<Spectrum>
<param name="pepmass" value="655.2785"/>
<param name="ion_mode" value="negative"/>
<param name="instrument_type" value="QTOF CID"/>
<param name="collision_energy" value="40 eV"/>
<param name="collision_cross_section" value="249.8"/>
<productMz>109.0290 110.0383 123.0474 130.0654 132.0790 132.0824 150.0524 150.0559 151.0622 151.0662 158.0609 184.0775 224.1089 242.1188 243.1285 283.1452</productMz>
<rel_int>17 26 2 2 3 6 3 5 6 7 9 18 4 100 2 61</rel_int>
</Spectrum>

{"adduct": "[2M-H]-", "formula": "C18H20N2O4", "smiles": "Cc1onc(C)c1C(C)C(=O)N1CCC(C(=O)O)c2ccccc21"}
